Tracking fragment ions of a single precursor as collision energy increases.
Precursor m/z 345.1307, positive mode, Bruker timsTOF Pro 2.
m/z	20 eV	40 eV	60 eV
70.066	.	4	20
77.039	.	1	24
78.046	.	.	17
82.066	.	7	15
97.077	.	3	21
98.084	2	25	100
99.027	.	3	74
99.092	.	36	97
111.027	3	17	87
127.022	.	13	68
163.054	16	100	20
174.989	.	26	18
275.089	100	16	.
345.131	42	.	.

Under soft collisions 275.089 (C11H19N2O2S2+) leads; under hard collisions 98.084 (C5H10N2+) leads.
Adduct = [M+H]+
Formula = C15H24N2O3S2
Name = 1-{4-[(3,5-dimethylthiophen-2-yl)sulfonyl]-1,4-diazepan-1-yl}-2-methylpropan-1-one
Smiles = Cc1cc(C)c(S(=O)(=O)N2CCCN(C(=O)C(C)C)CC2)s1
